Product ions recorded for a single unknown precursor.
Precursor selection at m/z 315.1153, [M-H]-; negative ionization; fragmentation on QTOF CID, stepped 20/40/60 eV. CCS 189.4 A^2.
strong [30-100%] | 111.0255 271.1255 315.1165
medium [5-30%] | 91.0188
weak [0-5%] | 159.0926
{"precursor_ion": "C17H16FN2O3-", "formula": "C17H17FN2O3", "smiles": "c1cc(OC2CCN(c3ccc(C(=O)O)cn3)CC2)ccc1F", "name": "6-[4-(4-fluorophenoxy)piperidin-1-yl]pyridine-3-carboxylic acid"}
